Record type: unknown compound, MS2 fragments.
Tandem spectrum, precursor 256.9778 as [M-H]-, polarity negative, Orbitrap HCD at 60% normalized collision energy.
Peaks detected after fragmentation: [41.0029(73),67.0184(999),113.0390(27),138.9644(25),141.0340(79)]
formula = C11H8Cl2O3
smiles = O=C(O)C1CC1C(=O)c1ccc(Cl)c(Cl)c1
